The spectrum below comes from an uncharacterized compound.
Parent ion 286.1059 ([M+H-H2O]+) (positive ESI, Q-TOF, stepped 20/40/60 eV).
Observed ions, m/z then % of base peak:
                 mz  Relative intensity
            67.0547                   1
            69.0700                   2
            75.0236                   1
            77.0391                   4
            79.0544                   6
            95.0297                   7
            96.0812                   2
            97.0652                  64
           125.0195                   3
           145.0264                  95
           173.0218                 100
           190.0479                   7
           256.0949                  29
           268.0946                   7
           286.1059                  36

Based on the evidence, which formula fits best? C14H16F3NO3. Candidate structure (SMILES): O=C(NCC1(O)CCOCC1)c1ccc(C(F)(F)F)cc1.
